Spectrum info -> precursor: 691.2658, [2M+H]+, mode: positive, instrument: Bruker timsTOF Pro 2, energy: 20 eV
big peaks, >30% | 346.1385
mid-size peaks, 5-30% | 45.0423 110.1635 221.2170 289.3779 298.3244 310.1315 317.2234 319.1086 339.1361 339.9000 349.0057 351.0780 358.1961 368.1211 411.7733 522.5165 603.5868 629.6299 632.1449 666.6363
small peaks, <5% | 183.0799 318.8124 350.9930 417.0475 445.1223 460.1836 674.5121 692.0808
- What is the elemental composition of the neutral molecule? C18H17F2N3O2
- Detected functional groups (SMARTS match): amide; benzene ring
- Top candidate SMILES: C(=O)(NC(C)c1noc(C(F)F)n1)c1c(C)ccc2cc(C)ccc12
- Best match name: N-{1-[5-(difluoromethyl)-1,2,4-oxadiazol-3-yl]ethyl}-2,6-dimethylnaphthalene-1-carboxamide
